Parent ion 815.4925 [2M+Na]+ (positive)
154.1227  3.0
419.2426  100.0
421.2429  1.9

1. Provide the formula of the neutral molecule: C23H32N4O2
2. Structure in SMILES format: Cc1ccc(C)n1C1CCN(C(=O)NCc2ccc(NC(=O)C(C)C)cc2)CC1
3. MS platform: Bruker timsTOF Pro 2
4. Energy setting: 40 eV
5. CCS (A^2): 286.2
